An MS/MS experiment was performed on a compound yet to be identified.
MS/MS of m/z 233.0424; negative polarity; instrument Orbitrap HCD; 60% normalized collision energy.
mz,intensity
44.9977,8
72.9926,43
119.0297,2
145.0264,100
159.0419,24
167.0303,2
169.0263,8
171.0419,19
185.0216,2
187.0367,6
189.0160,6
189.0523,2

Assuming [M-H]-, what neutral mass results? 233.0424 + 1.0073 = 234.0497 Da.
Formula: C10H9F3O3, -3.0 ppm, RDBE 5 (one of 11 candidates at 5 ppm).
Fragment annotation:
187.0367 C9H6F3O-, loss of formic acid (or H2O + CO) (CH2O2)
171.0419 C9H6F3-, loss of CH2O3
169.0263 C9H4F3-, loss of CH4O3
159.0419 C8H6F3-, loss of C2H2O3
145.0264 C7H4F3-, loss of C3H4O3
72.9926 C2HO3-, loss of C8H7F3
44.9977 CHO2-, loss of C9H7F3O
Portions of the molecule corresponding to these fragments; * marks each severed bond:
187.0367 *C(O)Cc1cccc(C(F)(F)F)c1
171.0419 *C(*)Cc1cccc(C(F)(F)F)c1
169.0263 *C(*)Cc1cccc(C(F)(F)F)c1
159.0419 *Cc1cccc(C(F)(F)F)c1
We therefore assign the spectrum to c1ccc(C(F)(F)F)cc1CC(O)C(=O)O, a compound of formula C10H9F3O3.
